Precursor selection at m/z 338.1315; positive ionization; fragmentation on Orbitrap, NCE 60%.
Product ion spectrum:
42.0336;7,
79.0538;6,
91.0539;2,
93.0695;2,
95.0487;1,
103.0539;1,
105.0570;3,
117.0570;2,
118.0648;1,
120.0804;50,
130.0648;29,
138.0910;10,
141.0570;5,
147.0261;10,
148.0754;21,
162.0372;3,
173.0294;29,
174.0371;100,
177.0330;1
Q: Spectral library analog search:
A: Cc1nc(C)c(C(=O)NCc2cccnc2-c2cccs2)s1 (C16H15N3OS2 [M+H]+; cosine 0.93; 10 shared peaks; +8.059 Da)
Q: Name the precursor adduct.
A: [M+H]+
Q: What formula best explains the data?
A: C19H19N3OS
Q: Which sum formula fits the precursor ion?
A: C19H20N3OS+
Q: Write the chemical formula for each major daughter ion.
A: 174.0371 C10H8NS+; 173.0294 C10H7NS+; 148.0754 C9H10NO+; 130.0648 C9H8N+; 120.0804 C8H10N+
Q: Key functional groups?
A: amide, aniline nitrogen, benzene ring, pyridine, thiophene
Q: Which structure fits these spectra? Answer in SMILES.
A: n1cccc(CNC(=O)c2cccc(N(C)C)c2)c1-c1cccs1
